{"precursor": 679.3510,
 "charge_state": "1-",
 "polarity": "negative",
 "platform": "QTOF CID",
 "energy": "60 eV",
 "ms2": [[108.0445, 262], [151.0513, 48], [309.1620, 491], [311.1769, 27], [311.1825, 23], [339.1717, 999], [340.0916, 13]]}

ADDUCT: [2M-H]-
FORMULA: C20H24N2O3
PRECURSOR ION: C40H47N4O6-
FRAGMENTS: 339.1717 C20H23N2O3-, 309.1620 C19H21N2O2-, 108.0445 C6H6NO-
SMILES: Cc1cc(O)nc(C(=O)N2CCC(CO)(Cc3ccccc3)CC2)c1
